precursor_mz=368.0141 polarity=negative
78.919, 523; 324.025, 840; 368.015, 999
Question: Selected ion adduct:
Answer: [M-H]-
Question: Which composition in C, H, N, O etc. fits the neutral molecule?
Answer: C15H16BrNO5
Question: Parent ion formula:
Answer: C15H15BrNO5-
Question: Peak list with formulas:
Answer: 324.025 C14H15BrNO3-, 78.919 Br-
Question: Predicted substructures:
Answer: carboxylic acid, amide, benzene ring, piperidine, aryl bromide
Question: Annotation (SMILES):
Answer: O=C(O)C1CCCN(C(=O)c2cc(Br)c3c(c2)OCCO3)C1
Question: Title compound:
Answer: 1-(8-bromo-2,3-dihydro-1,4-benzodioxine-6-carbonyl)piperidine-3-carboxylic acid
Question: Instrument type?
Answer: Bruker timsTOF Pro 2
Question: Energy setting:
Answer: stepped 20/40/60 eV
Question: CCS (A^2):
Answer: 182.6
